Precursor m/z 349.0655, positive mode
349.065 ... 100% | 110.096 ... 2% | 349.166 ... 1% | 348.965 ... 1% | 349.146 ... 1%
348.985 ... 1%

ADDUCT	[M+H]+
NEUTRAL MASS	348.0586
FORMULA	C15H17BrN4O
PRECURSOR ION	C15H18BrN4O+
CLASS	Benzenoids > Benzene and substituted derivatives > Benzoic acids and derivatives
SMILES	O=C(NC1CN2CCC1CC2)c1cc(Br)cc2[nH]cnc12
INSTRUMENT	Orbitrap ID-X
COLLISION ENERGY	20% (normalized)
